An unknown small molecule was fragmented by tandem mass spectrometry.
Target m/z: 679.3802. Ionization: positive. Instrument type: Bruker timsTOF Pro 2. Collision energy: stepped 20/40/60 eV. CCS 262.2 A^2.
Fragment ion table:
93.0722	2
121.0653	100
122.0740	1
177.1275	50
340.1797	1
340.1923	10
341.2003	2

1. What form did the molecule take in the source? [2M+H]+
2. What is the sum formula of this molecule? C18H29NO3S
3. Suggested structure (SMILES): CC(NCC1CCS(=O)(=O)CC1)c1ccc(OC(C)(C)C)cc1
